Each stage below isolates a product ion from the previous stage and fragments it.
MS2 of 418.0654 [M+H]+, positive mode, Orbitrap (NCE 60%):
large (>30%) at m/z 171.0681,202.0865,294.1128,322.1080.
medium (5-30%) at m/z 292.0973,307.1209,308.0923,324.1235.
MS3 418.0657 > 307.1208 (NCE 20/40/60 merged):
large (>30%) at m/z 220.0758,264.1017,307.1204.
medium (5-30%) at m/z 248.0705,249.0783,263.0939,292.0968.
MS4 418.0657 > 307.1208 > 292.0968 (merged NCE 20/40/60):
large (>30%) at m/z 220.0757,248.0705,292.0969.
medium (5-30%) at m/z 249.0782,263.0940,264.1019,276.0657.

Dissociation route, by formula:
C20H21BrNO4+ -(CH4BrO)-> C19H17NO3+ -(CH3)-> C18H14NO3+
Formula	C20H20BrNO4
Smiles	c1(OC)cc2c(Cc3cc(OC)c(OC)cc3Br)nccc2cc1OC
